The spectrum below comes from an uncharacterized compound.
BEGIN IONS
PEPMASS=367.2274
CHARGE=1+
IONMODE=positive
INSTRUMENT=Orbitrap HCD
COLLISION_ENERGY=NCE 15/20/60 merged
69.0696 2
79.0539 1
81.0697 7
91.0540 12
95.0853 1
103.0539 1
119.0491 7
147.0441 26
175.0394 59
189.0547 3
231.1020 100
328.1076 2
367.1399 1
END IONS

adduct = [M+H]+
formula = C24H30O3
class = Terpene lactones
name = O-geranylosthenol
smiles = CC(C)=CCCC(C)=CCOc1ccc2ccc(=O)oc2c1CC=C(C)C
reported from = Casimiroa greggii
